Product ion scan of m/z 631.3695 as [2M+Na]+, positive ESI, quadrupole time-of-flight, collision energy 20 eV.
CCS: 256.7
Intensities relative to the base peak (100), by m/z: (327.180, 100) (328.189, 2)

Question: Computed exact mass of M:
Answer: 304.1899
Question: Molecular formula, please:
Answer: C16H24N4O2
Question: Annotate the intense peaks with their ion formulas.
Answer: 327.180 C16H24N4NaO2+
